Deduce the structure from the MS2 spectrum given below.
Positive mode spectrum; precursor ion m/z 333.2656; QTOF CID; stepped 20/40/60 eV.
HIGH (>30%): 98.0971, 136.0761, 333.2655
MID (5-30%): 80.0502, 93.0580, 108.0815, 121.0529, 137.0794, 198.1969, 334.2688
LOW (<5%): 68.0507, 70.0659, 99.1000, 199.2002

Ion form [M+H]+; neutral M computed as 333.2656 - 1.0073 = 332.2583.
Mass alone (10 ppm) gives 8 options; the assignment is C19H32N4O, error +2.1 ppm, RDBE 6.
Breaking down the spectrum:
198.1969 C11H24N3+, loss of C8H9NO
136.0761 C8H10NO+, loss of C11H23N3
108.0815 C7H10N+, loss of C12H23N3O
98.0971 C6H12N+, loss of C13H21N3O
93.0580 C6H7N+, loss of C13H26N3O
80.0502 C5H6N+, loss of C14H27N3O
Verdict: 2-methyl-1-(1-methylpiperidin-4-yl)-4-[2-(propan-2-yl)-1H-pyrrole-3-carbonyl]piperazine, formula C19H32N4O, SMILES CC(C)c1[nH]ccc1C(=O)N1CCN(C2CCN(C)CC2)C(C)C1.
